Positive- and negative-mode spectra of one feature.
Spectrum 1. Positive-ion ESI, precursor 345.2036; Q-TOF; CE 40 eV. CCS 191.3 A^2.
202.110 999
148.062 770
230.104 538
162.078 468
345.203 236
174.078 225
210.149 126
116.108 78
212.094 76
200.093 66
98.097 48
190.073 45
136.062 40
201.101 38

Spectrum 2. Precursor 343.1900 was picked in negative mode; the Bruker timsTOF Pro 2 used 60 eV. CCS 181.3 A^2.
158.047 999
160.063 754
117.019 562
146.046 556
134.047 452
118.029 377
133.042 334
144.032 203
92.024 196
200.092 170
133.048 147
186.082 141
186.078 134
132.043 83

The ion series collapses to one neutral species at 344.1963 from 345.2036 as [M+H]+, 344.1973 from 343.1900 as [M-H]-.
{"formula": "C17H24N6O2", "fragments": "from the [M+H]+ precursor, 230.104 C11H12N5O+; 202.110 C10H12N5+; 174.078 C8H8N5+; 162.078 C7H8N5+; 148.062 C6H6N5+", "smiles": "CC1CN(C(=O)C2CCN(c3ncnc4nc[nH]c34)CC2)CC(C)O1"}
